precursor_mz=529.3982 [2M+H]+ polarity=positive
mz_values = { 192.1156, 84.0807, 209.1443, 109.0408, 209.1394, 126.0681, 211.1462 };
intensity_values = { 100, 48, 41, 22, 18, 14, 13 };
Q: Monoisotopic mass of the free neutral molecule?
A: 264.1950
Q: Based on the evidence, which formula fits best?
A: C14H24N4O
Q: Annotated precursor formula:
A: C28H49N8O2+
Q: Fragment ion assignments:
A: 209.1394 C10H17N4O+, 109.0408 C5H5N2O+, 84.0807 C5H10N+
Q: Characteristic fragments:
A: 84.0807 = tetrahydropyridinium (piperidine type)
Q: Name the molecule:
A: 1-(1-tert-butyl-5-methyl-1H-pyrazole-3-carbonyl)piperidin-3-amine
Q: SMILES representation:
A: Cc1cc(C(=O)N2CCCC(N)C2)nn1C(C)(C)C
Q: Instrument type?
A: Bruker timsTOF Pro 2
Q: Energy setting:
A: 60 eV
Q: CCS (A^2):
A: 231.8
